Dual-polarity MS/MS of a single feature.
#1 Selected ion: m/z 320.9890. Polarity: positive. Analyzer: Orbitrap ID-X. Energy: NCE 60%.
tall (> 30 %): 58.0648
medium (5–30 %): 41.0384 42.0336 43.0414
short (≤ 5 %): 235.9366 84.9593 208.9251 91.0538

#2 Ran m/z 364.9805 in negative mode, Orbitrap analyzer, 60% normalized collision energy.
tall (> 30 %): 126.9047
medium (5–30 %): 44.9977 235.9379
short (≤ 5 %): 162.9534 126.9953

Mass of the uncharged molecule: 319.9817 from 320.9890 as [M+H]+; 319.9823 from 364.9805 as [M+HCOO]-.
formula	C10H10FIN2O
fragments	from the [M+H]+ precursor, 58.0648 C3H8N+, 43.0414 C2H5N+, 42.0336 C2H4N+, 41.0384 C3H5+
smiles	O=C(Nc1ccc(I)cc1F)NC1CC1
